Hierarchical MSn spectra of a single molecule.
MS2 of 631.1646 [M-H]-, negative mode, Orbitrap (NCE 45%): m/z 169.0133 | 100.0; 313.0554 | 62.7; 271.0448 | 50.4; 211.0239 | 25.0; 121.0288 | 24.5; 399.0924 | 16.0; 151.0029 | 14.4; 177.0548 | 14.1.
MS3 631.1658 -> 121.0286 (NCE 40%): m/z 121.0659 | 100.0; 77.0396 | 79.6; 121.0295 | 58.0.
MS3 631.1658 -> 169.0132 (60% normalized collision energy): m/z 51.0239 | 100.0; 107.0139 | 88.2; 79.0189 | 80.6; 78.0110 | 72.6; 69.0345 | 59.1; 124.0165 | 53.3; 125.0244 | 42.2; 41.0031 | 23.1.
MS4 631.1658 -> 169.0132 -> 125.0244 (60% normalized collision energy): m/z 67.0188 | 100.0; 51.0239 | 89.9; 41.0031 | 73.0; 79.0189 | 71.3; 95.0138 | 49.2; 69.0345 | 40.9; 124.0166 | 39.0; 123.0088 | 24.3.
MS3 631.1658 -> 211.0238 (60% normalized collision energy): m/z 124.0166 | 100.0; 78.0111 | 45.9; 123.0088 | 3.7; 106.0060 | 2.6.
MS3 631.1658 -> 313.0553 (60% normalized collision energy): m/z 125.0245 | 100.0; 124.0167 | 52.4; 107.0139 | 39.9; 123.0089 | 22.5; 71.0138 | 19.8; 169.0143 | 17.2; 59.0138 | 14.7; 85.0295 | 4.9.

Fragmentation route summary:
C30H31O15- -(C23H26O13)-> C7H5O2-
C30H31O15- -(C23H26O10)-> C7H5O5- -(CO2)-> C6H5O3-
C30H31O15- -(C21H24O9)-> C9H7O6-
C30H31O15- -(C17H18O6)-> C13H13O9-
MolecularFormula: C30H32O15
Identified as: galloylpaeoniflorin
Annotation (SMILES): CC12CC3(O)OC(O1)C1(COC(=O)c4ccccc4)C3CC21OC1OC(COC(=O)c2cc(O)c(O)c(O)c2)C(O)C(O)C1O
Identify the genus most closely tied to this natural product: Paeonia
